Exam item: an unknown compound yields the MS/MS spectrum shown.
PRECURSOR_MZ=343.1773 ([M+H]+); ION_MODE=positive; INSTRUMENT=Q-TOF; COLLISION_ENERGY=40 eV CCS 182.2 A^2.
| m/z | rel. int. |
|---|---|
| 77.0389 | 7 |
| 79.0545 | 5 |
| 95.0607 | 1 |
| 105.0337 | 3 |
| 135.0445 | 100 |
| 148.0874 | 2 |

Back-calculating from [M+H]+, 343.1773 - 1.0073 yields a neutral mass of 342.1700 Da.
Of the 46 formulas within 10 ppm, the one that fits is C18H22N4O3 (+2.4 ppm, RDBE 10).
Subformula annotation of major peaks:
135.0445 C8H7O2+, loss of C10H16N4O
79.0545 C6H7+, loss of C12H16N4O3
77.0389 C6H5+, loss of C12H18N4O3; phenyl
Pieces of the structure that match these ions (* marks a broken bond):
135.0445 *Cc1cccc2c1OCO2
Result: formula C18H22N4O3, SMILES C1C(c2cnn(C)c2)C(C(=O)NC)CN1Cc1cccc2c1OCO2
